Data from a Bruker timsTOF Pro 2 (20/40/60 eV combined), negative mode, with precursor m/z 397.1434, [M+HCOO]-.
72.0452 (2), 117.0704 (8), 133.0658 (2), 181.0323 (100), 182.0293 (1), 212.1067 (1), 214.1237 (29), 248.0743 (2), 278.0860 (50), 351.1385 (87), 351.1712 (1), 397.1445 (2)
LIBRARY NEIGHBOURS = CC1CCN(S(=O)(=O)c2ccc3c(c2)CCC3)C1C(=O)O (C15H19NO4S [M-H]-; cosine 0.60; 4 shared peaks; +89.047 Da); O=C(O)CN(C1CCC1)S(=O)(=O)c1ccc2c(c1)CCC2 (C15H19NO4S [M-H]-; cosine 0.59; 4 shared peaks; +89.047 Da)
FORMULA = C17H24N2O4S
PRECURSOR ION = C18H25N2O6S-
FRAGMENTS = 351.1385 C17H23N2O4S-; 278.0860 C14H16NO3S-; 181.0323 C9H9O2S-
NEUTRAL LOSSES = CH2O2 (formic acid from the adduct) to 351.1385
GROUPS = amide; alcohol; sulfonamide; benzene ring; piperidine
NAME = 2-[1-(4-cyclopropylbenzenesulfonyl)-3-hydroxypiperidin-3-yl]-N-methylacetamide
SMILES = CNC(=O)CC1(O)CCCN(S(=O)(=O)c2ccc(C3CC3)cc2)C1
